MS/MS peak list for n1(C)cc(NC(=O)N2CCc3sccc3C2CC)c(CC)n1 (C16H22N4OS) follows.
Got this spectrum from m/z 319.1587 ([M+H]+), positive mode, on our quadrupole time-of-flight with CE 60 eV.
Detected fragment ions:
152.0824:100[C7H10N3O+] 124.0510:95[C5H6N3O+] 81.0453:26[C4H5N2+] 137.0589:25[C6H7N3O+] 69.0456:23[C3H5N2+] 96.0562:16[C4H6N3+] 136.0516:16[C6H6N3O+] 82.0531:16[C4H6N2+] 109.0767:14[C6H9N2+] 97.0402:13[C4H5N2O+] 83.0609:12[C4H7N2+] 122.0353:12[C5H4N3O+] 135.0555:12[C7H7N2O+] 110.0842:9[C6H10N2+] 95.0612:9[C5H7N2+] 111.0558:9[C5H7N2O+] 111.0269:9[C6H7S+] 80.0500:8[C5H6N+] 107.0248:7[C5H3N2O+] 82.0658:7[C5H8N+]
CCS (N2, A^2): 183.8
